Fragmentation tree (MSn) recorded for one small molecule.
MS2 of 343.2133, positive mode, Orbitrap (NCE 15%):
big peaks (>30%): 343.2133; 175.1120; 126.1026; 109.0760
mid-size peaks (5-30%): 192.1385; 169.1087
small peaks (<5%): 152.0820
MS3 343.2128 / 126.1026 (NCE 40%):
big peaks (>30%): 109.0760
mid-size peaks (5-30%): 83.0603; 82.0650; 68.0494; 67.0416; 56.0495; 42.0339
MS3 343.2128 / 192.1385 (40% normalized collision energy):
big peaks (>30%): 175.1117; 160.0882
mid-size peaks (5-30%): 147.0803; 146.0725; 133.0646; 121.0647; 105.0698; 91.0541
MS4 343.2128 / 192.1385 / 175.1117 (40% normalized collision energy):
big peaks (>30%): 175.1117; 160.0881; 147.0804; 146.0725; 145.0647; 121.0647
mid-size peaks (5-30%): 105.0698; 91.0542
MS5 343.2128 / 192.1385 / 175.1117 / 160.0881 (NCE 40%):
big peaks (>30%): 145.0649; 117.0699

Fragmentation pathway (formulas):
C19H27N4O2+, minus C13H15NO2 gives C6H12N3+
C19H27N4O2+, minus C7H9N3O gives C12H18NO+, minus H3N gives C12H15O+, minus CH3 gives C11H12O+
1. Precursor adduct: [M+H]+
2. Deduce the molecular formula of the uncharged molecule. C19H26N4O2
3. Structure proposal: COc1cccc2c1CCCC(NC(=O)NCCc1cnn(C)c1)C2
